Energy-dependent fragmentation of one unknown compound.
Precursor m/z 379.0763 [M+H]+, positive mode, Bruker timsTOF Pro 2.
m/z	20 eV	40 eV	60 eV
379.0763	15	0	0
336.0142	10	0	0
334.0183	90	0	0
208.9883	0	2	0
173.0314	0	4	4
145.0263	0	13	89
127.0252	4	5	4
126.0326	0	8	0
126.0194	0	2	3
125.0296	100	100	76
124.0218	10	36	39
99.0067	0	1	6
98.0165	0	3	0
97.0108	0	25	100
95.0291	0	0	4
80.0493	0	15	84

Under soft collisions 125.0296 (C6H7NS+) leads; under hard collisions 97.0108 (C5H5S+) leads.
{"fragments": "334.0183 C13H11F3NO2S2+; 125.0296 C6H7NS+; 124.0218 C6H6NS+; 97.0108 C5H5S+", "formula": "C15H17F3N2O2S2", "smiles": "C(F)(F)(F)c1ccc(S(=O)(=O)NCC(c2cccs2)N(C)C)cc1", "name": "N-[2-(dimethylamino)-2-(thiophen-2-yl)ethyl]-4-(trifluoromethyl)benzene-1-sulfonamide"}
